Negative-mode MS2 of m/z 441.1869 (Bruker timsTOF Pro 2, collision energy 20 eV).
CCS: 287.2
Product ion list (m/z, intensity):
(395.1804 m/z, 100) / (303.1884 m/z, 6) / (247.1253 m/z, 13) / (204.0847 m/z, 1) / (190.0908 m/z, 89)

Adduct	[M+HCOO]-
Neutral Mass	396.1883
Precursor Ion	C21H30FN2O5S-
Formula	C20H29FN2O3S
Smiles	CCC1(CC)CN(C(=O)NC(c2ccc(F)c(C)c2)C2CC2)CCS1(=O)=O
